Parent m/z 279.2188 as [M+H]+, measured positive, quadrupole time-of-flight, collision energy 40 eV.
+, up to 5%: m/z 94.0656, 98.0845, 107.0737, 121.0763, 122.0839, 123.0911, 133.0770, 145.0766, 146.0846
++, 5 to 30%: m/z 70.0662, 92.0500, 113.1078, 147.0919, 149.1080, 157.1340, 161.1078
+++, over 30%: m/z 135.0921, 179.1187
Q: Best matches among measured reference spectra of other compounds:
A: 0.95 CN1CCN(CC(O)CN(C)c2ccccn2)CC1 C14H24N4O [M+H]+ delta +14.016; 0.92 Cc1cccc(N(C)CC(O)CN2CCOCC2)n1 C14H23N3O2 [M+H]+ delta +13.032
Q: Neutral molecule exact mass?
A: 278.2107
Q: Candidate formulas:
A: C13H31N2O2P (-2.8 ppm), C15H26N4O (+3.1 ppm), C14H31ClN2O (-3.5 ppm), C14H30O5 (+7.9 ppm); 7 CHNOPSFCl formulas within 10 ppm
Q: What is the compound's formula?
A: C15H26N4O
Q: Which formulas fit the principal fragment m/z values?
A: 179.1187 C10H15N2O+; 161.1078 C10H13N2+; 157.1340 C8H17N2O+; 149.1080 C9H13N2+; 135.0921 C8H11N2+; 113.1078 C6H13N2+; 92.0500 C6H6N+; 70.0662 C4H8N+
Q: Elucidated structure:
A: Cc1cccc(N(C)CC(O)CN2CCN(C)CC2)n1
Q: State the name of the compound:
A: 1-[methyl(6-methylpyridin-2-yl)amino]-3-(4-methylpiperazin-1-yl)propan-2-ol
